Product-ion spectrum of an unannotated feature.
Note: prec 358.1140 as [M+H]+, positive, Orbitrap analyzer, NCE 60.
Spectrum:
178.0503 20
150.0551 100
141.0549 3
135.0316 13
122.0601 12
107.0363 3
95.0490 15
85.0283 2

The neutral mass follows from [M+H]+ as 358.1140 - 1.0073 = 357.1067 Da.
Elemental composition C15H19NO9 (+2.1 ppm, RDBE 7), picked from 46 formulas within 5 ppm.
Fragment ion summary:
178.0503 C9H8NO3+, loss of a hexose (C6H12O6)
150.0551 C8H8NO2+, loss of C7H12O7
135.0316 C7H5NO2+, loss of C8H15O7
122.0601 C7H8NO+, loss of C8H12O8
95.0490 C6H7O+, loss of C9H13NO8
Assign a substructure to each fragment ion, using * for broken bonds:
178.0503 *C1Oc2cc(OC)ccc2NC1=O
150.0551 *C(=O)Nc1ccc(OC)cc1*
135.0316 *Nc1ccc(OC)cc1O*
122.0601 *Nc1ccc(OC)cc1*
Our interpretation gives (2S,3R,4S,5S,6R)-2-[[(2R)-3-hydroxy-7-methoxy-2H-1,4-benzoxazin-2-yl]oxy]-6-(hydroxymethyl)oxane-3,4,5-triol (C15H19NO9): COc1ccc2c(c1)OC(OC1OC(CO)C(O)C(O)C1O)C(=O)N2
Classification: Organic oxygen compounds > Organooxygen compounds > Carbohydrates and carbohydrate conjugates
Which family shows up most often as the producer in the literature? Poaceae
